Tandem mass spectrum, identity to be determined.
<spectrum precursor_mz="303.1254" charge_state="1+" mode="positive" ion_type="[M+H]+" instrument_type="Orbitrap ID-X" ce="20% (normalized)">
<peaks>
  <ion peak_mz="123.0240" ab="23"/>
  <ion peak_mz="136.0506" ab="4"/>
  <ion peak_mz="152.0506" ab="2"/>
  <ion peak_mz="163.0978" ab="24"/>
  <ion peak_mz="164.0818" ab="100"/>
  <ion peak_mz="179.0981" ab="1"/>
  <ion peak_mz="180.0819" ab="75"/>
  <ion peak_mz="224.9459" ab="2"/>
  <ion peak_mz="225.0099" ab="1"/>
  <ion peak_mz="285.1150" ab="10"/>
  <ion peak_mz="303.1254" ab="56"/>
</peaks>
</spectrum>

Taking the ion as [M+H]+, the neutral mass is 303.1254 - 1.0073 = 302.1181 Da.
Mass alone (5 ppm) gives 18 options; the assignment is C15H15FN4O2, error +0.7 ppm, RDBE 10.
So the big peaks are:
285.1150 C15H14FN4O+, loss of water (H2O)
180.0819 C10H11FNO+, loss of C5H5N3O
164.0818 C8H10N3O+, loss of C7H6FNO
163.0978 C8H11N4+, loss of C7H5FO2
123.0240 C7H4FO+, loss of C8H12N4O
Fragments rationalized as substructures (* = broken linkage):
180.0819 *CCCNC(=O)c1ccccc1F
164.0818 *CCCNC(=O)c1cnccn1
123.0240 *C(=O)c1ccccc1F
Match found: C15H15FN4O2 / C(CCNC(=O)c1cnccn1)NC(=O)c1ccccc1F
